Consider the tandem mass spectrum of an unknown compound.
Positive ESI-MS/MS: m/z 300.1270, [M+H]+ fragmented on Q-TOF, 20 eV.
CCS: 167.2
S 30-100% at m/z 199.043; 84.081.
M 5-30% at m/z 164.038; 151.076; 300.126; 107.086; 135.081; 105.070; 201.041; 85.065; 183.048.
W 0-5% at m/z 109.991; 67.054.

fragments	199.043 C9H11O3S+, 183.048 C9H11O2S+, 164.038 C5H10NO3S+, 135.081 C9H11O+, 107.086 C8H11+, 105.070 C8H9+, 85.065 C5H9O+, 84.081 C5H10N+
formula	C14H21NO4S
smiles	COc1cc(C)c(C)cc1S(=O)(=O)NCC1CCCO1
